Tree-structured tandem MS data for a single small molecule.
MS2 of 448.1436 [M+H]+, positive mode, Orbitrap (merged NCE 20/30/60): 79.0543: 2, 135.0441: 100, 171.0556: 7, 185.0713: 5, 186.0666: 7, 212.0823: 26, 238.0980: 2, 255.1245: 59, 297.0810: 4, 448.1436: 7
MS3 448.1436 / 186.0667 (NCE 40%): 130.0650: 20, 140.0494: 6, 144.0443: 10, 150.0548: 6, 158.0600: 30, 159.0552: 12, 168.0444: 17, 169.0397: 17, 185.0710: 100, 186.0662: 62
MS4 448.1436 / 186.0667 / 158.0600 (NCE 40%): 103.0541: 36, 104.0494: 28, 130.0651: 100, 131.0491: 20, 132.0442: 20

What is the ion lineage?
C23H22N5O3S+, minus C13H14N2O2S gives C10H8N3O+, minus N2 gives C10H8NO+
FORMULA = C23H21N5O3S
CLASS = Piperazines
NAME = Amuvatinib
SMILES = S=C(NCc1ccc2c(c1)OCO2)N1CCN(c2ncnc3c2oc2ccccc23)CC1
